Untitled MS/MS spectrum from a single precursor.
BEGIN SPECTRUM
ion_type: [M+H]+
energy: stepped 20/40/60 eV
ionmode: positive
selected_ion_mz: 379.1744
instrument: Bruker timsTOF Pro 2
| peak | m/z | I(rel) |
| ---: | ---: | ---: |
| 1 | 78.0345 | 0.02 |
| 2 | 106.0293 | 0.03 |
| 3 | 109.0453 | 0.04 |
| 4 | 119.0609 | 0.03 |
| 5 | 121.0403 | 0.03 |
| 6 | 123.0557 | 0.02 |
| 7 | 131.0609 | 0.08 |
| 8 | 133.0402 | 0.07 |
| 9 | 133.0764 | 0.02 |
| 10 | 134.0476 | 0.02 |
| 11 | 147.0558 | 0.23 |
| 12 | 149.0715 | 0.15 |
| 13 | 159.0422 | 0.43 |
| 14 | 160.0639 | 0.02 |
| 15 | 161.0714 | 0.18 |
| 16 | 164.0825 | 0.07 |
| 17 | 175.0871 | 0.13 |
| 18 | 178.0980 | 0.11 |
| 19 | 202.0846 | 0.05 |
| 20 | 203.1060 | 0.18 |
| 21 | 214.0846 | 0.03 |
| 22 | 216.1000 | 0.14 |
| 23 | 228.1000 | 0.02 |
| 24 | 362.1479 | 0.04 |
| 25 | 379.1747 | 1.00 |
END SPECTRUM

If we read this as [M+H]+, the neutral should be 379.1744 - 1.0073 = 378.1671 Da.
Accurate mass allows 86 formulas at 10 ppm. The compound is C19H21F3N4O (+1.0 ppm, 10 rings plus double bonds).
MS2 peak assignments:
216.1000 C11H13F3N+, loss of C8H9N3O
178.0980 C9H12N3O+, loss of C10H10F3N
175.0871 C10H11N2O+, loss of C9H11F3N2
161.0714 C9H9N2O+, loss of C10H13F3N2
159.0422 C8H6F3+, loss of C11H16N4O
149.0715 C8H9N2O+, loss of C11H13F3N2
147.0558 C8H7N2O+, loss of C11H15F3N2
Explained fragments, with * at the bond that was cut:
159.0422 *Cc1ccc(C(F)(F)F)cc1
The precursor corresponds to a C19H21F3N4O species with structure NC(=O)c1cccnc1N1CCCN(Cc2ccc(C(F)(F)F)cc2)CC1.
